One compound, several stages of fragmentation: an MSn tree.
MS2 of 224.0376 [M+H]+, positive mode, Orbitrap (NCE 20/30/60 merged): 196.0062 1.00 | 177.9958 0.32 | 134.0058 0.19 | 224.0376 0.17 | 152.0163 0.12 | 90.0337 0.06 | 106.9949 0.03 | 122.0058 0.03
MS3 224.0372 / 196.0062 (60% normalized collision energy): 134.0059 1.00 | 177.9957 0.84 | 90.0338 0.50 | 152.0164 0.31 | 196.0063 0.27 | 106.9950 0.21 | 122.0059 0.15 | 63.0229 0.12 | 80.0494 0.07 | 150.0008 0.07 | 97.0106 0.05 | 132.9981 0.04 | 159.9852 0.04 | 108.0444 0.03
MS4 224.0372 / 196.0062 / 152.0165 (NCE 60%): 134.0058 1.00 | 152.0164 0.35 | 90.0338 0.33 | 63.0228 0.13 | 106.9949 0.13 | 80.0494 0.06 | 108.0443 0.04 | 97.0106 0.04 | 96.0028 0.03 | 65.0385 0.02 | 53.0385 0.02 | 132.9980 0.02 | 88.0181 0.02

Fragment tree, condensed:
C10H10NO3S+, minus C2H4 gives C8H6NO3S+, minus CO2 gives C7H6NOS+
Formula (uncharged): C10H9NO3S
Structure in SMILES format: c1(OCC)ccnc2sc(C(=O)O)cc12
